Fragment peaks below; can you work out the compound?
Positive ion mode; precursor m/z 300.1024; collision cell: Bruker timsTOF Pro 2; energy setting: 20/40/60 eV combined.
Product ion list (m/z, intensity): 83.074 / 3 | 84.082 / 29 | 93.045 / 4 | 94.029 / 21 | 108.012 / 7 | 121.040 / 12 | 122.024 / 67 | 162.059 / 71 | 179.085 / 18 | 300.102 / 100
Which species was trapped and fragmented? [M+H]+. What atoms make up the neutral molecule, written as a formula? C12H17N3O4S. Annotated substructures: amide; sulfonamide; pyridine; piperidine. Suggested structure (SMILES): N1(S(C)(=O)=O)CCCC(NC(=O)c2cccnc2O)C1. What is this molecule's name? 2-hydroxy-N-(1-methanesulfonylpiperidin-3-yl)pyridine-3-carboxamide.
